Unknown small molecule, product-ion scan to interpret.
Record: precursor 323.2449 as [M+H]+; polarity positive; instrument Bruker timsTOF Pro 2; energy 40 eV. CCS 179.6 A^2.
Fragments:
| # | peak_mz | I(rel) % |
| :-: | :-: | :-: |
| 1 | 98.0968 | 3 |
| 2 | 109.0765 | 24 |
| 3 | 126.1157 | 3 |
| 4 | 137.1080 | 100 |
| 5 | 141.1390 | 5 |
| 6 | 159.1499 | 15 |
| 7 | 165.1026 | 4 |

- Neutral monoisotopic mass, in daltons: 322.2369
- What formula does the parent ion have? C17H31N4O2+
- Assigned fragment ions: 159.1499 C8H19N2O+, 137.1080 C8H13N2+, 109.0765 C6H9N2+
- Which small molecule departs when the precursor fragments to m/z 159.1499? C9H12N2O
- What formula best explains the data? C17H30N4O2
- Substructure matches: amide; alcohol; tertiary amine; piperazine; pyrazole
- Can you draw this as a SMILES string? CCn1nc(C)c(CC(=O)N2CCN(CC(C)O)CC2C)c1C
